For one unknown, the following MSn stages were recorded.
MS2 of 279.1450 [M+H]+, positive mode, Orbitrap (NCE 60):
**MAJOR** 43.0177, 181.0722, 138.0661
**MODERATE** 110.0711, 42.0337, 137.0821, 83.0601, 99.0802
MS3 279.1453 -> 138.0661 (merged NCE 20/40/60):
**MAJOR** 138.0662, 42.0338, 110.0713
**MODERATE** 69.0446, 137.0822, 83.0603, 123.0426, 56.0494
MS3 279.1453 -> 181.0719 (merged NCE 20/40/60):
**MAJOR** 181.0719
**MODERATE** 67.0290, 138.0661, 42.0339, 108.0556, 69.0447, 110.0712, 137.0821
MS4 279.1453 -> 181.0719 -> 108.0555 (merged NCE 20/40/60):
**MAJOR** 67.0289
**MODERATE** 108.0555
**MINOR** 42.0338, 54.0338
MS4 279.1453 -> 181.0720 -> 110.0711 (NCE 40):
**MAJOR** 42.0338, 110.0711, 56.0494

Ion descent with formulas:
C13H19N4O3+ -(C6H10O)-> C7H9N4O2+
1. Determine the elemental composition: C13H18N4O3
2. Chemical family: Purines and purine derivatives
3. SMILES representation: CC(=O)CCCCn1c(=O)c2c(ncn2C)n(C)c1=O
4. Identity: pentoxifylline
